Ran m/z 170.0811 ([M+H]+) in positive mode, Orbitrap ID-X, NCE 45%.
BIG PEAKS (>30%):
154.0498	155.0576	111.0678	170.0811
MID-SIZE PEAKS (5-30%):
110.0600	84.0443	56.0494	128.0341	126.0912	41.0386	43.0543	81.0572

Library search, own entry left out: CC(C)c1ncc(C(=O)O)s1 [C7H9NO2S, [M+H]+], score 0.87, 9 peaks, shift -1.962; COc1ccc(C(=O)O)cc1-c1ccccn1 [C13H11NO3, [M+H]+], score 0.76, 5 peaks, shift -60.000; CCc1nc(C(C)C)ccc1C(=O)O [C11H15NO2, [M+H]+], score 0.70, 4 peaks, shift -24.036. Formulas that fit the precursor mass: C8H11NO3 (-0.4 ppm), C6H13F2NS (+0.9 ppm). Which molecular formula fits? C8H11NO3. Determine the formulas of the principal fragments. 155.0576 C7H9NO3+, 154.0498 C7H8NO3+, 111.0678 C6H9NO+. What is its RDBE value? 4. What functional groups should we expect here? carboxylic acid. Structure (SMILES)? Cc1nc(C(C)C)oc1C(=O)O.
